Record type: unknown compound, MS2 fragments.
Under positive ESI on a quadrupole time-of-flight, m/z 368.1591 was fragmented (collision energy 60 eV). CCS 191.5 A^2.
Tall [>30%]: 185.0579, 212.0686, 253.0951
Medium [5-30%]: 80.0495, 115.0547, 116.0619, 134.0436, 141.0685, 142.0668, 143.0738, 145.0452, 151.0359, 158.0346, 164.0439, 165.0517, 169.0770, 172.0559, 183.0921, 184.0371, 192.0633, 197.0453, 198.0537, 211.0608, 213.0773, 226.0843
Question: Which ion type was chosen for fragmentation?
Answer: [M+H]+
Question: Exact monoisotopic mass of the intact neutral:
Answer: 367.1508
Question: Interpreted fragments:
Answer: 253.0951 C13H12F3N2+; 226.0843 C12H11F3N+; 212.0686 C11H9F3N+; 211.0608 C11H8F3N+; 198.0537 C10H7F3N+; 184.0371 C9H5F3N+; 183.0921 C12H11N2+; 80.0495 C5H6N+
Question: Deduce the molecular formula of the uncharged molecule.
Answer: C18H20F3N3O2
Question: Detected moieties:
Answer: amide; benzene ring; pyrazole; trifluoromethyl
Question: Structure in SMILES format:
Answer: FC(F)(F)c1cc(-n2nc(C)cc2C)ccc1CNC(=O)C1CCCO1
